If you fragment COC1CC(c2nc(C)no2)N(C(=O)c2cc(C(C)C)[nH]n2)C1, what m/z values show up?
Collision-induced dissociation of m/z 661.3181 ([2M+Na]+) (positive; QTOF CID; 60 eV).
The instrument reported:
Strong at m/z 342.1544 [C15H21N5NaO3+], 98.0970.
Medium at m/z 137.0720 [C7H9N2O+], 127.1243 [C7H15N2+], 70.0660 [C4H8N+].
Weak at m/z 236.1396 [C12H18N3O2+].
Collision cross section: 252.9
